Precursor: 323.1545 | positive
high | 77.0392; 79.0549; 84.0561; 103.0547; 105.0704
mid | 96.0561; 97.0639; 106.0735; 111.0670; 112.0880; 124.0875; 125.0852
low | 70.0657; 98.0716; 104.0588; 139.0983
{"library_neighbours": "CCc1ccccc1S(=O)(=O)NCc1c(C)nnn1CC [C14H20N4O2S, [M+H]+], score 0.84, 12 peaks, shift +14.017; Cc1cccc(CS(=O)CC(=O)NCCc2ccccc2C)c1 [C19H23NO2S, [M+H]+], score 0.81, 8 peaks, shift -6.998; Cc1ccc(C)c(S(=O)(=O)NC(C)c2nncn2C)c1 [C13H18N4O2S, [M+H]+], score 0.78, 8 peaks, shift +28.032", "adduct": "[M+H]+", "neutral_mass": "322.1463", "candidate_formulas": "C13H16F2N8 (+1.9 ppm), C15H22N4O2S (+2.7 ppm), C14H27ClN2O2S (-3.0 ppm); 39 CHNOPSFCl formulas within 10 ppm", "formula": "C15H22N4O2S", "fragments": "124.0875 C6H10N3+; 105.0704 C8H9+; 103.0547 C8H7+; 84.0561 C3H6N3+; 77.0392 C6H5+", "smiles": "CCn1c(C)nnc1CN(C)S(=O)(=O)c1ccc(C)c(C)c1", "name": "N-[(4-ethyl-5-methyl-4H-1,2,4-triazol-3-yl)methyl]-N,3,4-trimethylbenzene-1-sulfonamide", "instrument": "Bruker timsTOF Pro 2", "collision_energy": "60 eV", "ccs": "178.4"}
